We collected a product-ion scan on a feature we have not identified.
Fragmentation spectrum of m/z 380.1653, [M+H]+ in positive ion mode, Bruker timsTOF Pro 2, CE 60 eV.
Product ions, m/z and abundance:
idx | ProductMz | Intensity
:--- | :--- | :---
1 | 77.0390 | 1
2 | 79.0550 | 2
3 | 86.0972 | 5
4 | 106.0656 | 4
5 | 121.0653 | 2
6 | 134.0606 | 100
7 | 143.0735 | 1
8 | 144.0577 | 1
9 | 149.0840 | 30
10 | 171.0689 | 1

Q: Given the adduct [M+H]+, what is the neutral mass? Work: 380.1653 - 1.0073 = 379.1580 Da.
formula_candidates=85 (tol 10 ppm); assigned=C18H25N3O4S; error=+3.8 ppm; rdbe=8
Explaining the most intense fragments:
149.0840 C9H11NO+, loss of C9H15N2O3S
134.0606 C8H8NO+, loss of C10H18N2O3S
106.0656 C7H8N+, loss of C11H18N2O4S
86.0972 C5H12N+, loss of C13H14N2O4S
Fragment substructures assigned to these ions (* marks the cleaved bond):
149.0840 *NCC(*)c1ccc(OC)cc1
86.0972 *N1CCCCC1
All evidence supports C18H25N3O4S with the connectivity C1CCCCN1C(CNS(=O)(=O)Cc1ccon1)c1ccc(OC)cc1.
Be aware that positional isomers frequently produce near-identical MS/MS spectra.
